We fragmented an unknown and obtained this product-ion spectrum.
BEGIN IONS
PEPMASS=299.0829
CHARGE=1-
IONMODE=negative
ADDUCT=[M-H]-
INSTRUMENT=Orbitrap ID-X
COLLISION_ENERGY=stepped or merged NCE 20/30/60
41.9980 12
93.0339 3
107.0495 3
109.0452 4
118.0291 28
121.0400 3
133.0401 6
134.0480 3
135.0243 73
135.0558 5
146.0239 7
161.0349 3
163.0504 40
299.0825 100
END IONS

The [M-H]- assignment implies a neutral mass of 299.0829 + 1.0073 = 300.0902 Da.
formula_candidates=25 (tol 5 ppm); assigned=C16H13FN2O3; error=-2.8 ppm; rdbe=11
How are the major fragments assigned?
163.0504 C8H7N2O2-, loss of C8H5FO
146.0239 C8H4NO2-, loss of C8H8FNO
135.0558 C7H7N2O-, loss of C9H5FO2
133.0401 C7H5N2O-, loss of C9H7FO2
118.0291 C7H4NO-, loss of C9H8FNO2
109.0452 C7H6F-, loss of C9H6N2O3
41.9980 CNO-, loss of C15H12FNO2; cyanate
Annotation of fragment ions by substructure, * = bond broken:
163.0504 *NN=Cc1ccc2c(c1)OCO2
146.0239 *N=Cc1ccc2c(c1)OCO2
109.0452 *Cc1ccc(F)cc1
Compound: O=C(Cc1ccc(F)cc1)NN=Cc1ccc2c(c1)OCO2; Formula: C16H13FN2O3
Spatial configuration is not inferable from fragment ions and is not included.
